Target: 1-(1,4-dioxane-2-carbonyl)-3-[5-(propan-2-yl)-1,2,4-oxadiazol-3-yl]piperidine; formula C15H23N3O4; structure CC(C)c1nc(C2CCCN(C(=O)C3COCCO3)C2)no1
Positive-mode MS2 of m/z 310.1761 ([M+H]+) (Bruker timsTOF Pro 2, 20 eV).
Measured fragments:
INTENSE:
196.145 [C10H18N3O+] 310.177 [C15H24N3O4+]
MODERATE:
126.103 [C6H12N3+] 240.135 [C11H18N3O3+] 282.181 [C14H24N3O3+]
FAINT:
87.044 [C4H7O2+] 222.124 [C11H16N3O2+]
Collision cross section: 170.6
